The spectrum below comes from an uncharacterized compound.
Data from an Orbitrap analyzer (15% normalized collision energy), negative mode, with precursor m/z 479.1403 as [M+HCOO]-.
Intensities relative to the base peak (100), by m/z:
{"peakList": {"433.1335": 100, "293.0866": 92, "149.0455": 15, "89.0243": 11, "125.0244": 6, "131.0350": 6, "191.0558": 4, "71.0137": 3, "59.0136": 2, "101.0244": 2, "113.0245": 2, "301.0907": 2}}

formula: C18H26O12
name: 2-(4-Hydroxy-3-methoxyphenoxy)-6-[(3,4,5-trihydroxyoxan-2-yl)oxymethyl]oxane-3,4,5-triol
smiles: COc1cc(OC2OC(COC3OCC(O)C(O)C3O)C(O)C(O)C2O)ccc1O
